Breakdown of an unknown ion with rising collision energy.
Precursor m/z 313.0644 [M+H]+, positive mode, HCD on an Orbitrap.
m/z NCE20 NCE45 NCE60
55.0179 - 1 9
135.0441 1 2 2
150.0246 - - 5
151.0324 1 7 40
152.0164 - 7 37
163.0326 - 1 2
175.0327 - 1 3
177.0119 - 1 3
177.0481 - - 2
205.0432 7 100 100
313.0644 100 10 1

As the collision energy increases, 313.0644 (C16H13N2O3S+) gives way to 205.0432 (C10H9N2OS+) as the dominant ion.
Question: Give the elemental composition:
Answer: C16H12N2O3S
Question: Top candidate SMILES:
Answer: O=C(Nc1ccc2ncsc2c1)C1COc2ccccc2O1
